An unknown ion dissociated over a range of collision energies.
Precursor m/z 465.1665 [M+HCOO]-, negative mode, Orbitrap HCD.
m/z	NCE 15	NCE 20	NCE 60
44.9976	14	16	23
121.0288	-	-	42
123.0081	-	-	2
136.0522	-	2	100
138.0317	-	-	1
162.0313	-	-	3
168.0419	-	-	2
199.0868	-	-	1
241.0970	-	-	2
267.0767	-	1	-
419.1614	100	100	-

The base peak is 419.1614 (C24H23N2O5-) when the collision energy is low and 136.0522 (C8H8O2-) when it is high.
Question: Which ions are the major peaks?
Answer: 419.1614 C24H23N2O5-; 136.0522 C8H8O2-; 121.0288 C7H5O2-
Question: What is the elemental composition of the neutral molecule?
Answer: C24H24N2O5
Question: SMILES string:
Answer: COc1ccc(CC(=O)Nc2ccc3c(c2)CN(C(=O)c2ccco2)CC3)cc1OC
